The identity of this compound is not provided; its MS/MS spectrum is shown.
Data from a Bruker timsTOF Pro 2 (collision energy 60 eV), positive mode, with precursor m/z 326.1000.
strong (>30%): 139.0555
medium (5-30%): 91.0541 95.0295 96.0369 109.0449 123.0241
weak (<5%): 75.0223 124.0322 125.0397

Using [M+H]+, the arithmetic 326.1000 - 1.0073 gives 325.0927 Da for M.
Elemental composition C16H14F3NO3 (+0.4 ppm, RDBE 9), picked from 62 formulas within 10 ppm.
Fragment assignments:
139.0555 C8H8FO+, loss of C8H7F2NO2
123.0241 C7H4FO+, loss of C9H11F2NO2
109.0449 C7H6F+, loss of C9H9F2NO3; fluorobenzyl
96.0369 C6H5F+, loss of C10H10F2NO3
95.0295 C6H4F+, loss of C10H11F2NO3
91.0541 C7H7+, loss of C9H8F3NO3; benzyl/tropylium
75.0223 C6H3+, loss of C10H12F3NO3
Substructures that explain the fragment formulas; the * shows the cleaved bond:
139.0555 *Cc1ccc(OC)cc1F
123.0241 *c1ccc(OC)cc1F
109.0449 *Cc1ccc(*)cc1F
96.0369 *c1ccc(*)c(F)c1
Annotation: COc1ccc(CNC(=O)c2ccccc2OC(F)F)c(F)c1, C16H14F3NO3
